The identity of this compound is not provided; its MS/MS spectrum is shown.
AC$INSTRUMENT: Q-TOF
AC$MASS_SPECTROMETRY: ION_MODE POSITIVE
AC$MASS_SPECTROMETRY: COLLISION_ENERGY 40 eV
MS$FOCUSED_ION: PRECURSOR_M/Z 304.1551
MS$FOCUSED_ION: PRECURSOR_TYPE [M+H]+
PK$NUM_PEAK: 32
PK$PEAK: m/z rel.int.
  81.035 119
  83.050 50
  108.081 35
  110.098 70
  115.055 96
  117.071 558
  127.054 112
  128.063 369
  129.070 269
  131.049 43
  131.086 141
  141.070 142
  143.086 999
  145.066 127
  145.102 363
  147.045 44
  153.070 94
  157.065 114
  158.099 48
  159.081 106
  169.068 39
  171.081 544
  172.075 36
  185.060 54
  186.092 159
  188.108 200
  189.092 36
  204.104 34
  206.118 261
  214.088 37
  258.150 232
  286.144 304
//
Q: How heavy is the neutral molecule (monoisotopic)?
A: 303.1471
Q: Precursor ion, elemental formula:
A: C17H22NO4+
Q: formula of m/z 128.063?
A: C10H8+
Q: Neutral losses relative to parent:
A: H2O (water) to 286.144
Q: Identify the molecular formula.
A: C17H21NO4
Q: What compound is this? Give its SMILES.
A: O=C(O)c1ccccc1C1CCN(C(=O)C2CC(O)C2)CC1
Q: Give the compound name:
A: 2-{1-[(1s,3s)-3-hydroxycyclobutanecarbonyl]piperidin-4-yl}benzoic acid
